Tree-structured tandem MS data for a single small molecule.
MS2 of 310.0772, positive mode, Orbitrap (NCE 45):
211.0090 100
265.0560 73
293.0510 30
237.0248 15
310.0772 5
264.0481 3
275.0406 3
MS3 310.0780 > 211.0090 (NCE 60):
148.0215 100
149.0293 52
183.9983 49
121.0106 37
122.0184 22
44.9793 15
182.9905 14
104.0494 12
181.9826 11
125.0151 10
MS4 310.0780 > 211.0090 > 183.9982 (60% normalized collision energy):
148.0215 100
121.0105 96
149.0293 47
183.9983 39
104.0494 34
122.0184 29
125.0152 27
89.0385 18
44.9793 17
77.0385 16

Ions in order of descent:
C14H17ClN3OS+ -(C5H9NO)-> C9H8ClN2S+ -(CHN)-> C8H7ClNS+
Precursor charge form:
[M+H]+
Provide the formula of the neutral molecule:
C14H16ClN3OS
Compound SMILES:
Cc1cc(Cl)cc2sc(N3CCC(C(N)=O)CC3)nc12
